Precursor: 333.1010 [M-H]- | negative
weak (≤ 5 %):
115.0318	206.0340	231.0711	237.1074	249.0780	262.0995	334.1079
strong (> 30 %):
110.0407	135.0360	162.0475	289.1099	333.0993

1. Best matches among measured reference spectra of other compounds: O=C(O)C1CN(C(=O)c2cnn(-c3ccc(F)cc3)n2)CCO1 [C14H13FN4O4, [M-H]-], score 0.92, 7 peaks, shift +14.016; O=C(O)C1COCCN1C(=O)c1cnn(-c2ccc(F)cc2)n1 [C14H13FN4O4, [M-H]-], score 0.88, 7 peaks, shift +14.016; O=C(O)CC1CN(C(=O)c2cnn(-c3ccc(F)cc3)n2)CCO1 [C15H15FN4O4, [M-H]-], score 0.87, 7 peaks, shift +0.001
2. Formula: C15H15FN4O4
3. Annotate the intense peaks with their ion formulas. 289.1099 C14H14FN4O2-; 162.0475 C8H5FN3-
4. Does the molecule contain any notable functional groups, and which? carboxylic acid, amide, benzene ring, morpholine, aryl fluoride
5. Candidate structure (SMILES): O=C(O)CC1COCCN1C(=O)c1cnn(-c2ccc(F)cc2)n1
6. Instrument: Bruker timsTOF Pro 2
7. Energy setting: stepped 20/40/60 eV
8. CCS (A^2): 184.4
